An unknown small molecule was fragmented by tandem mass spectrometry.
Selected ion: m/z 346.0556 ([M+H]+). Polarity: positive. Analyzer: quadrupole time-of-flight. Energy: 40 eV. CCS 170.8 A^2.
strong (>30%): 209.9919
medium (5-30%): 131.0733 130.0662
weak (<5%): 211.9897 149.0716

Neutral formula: C16H16BrN3O
In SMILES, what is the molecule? O=C(CN1CCc2ccc(Br)cc21)NCc1ccccn1
State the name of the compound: 2-(6-bromo-2,3-dihydro-1H-indol-1-yl)-N-[(pyridin-2-yl)methyl]acetamide
